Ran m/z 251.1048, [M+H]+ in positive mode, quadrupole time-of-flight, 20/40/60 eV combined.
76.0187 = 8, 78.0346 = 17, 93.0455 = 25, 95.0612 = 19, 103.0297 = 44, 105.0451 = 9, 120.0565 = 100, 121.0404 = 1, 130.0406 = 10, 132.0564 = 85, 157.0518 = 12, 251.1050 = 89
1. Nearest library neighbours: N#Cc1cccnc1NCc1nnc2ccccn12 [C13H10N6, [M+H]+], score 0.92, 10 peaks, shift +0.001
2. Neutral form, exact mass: 250.0967
3. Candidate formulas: C13H10N6 (+3.3 ppm), C9H15F5O2 (-6.8 ppm), C12H14N2O4 (+8.7 ppm); 18 CHNOPSFCl formulas within 10 ppm
4. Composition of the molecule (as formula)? C13H10N6
5. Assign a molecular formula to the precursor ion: C13H11N6+
6. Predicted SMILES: N#Cc1ccc(NCc2nnc3ccccn23)nc1
7. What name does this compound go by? 6-[({[1,2,4]triazolo[4,3-a]pyridin-3-yl}methyl)amino]pyridine-3-carbonitrile
